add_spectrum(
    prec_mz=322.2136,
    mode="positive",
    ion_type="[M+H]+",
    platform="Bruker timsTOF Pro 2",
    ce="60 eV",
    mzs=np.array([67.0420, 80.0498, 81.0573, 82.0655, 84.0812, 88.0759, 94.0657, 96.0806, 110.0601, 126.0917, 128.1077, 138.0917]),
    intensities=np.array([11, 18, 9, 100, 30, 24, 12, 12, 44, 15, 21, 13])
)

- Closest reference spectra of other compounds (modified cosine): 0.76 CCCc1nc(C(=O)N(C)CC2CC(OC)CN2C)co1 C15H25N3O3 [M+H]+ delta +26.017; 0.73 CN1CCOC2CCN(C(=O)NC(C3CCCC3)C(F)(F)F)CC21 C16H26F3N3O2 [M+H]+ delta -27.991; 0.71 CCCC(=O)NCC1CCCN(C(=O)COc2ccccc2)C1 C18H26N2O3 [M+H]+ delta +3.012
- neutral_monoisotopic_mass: 321.2052
- Candidate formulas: C17H27N3O3 (+3.4 ppm), C15H29F2N3S (+4.0 ppm), C12H28ClN7O (+6.0 ppm), C10H24FN9O2 (+8.2 ppm); 15 CHNOPSFCl formulas within 10 ppm
- Which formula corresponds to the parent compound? C17H27N3O3
- Peak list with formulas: 110.0601 C6H8NO+, 84.0812 C5H10N+, 82.0655 C5H8N+
- Putative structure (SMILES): CCc1noc(CC)c1CC(=O)N1CCC2OCCN(C)C2C1
